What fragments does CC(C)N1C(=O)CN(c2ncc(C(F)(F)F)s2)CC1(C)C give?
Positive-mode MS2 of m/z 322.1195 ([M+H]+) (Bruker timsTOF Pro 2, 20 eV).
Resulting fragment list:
114.128 4 C7H16N+
223.051 4 C8H10F3N2S+
235.052 71 C9H10F3N2S+
252.078 4 C9H13F3N3S+
263.047 74 C10H10F3N2OS+
280.073 28 C10H13F3N3OS+
322.120 100 C13H19F3N3OS+
Ion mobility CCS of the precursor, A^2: 172.0
